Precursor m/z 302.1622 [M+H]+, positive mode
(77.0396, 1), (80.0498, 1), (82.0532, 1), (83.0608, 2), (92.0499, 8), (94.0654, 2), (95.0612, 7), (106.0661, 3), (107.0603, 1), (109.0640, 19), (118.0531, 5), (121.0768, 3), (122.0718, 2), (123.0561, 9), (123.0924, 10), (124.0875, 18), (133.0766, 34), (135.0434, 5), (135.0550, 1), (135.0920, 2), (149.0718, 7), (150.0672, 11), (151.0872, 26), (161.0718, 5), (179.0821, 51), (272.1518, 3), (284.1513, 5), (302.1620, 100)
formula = C15H19N5O2
smiles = CNc1ccc(NC(=O)c2cn(C)nc2C2CCOC2)cn1
instrument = Bruker timsTOF Pro 2
collision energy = 20/40/60 eV combined
ccs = 172.9
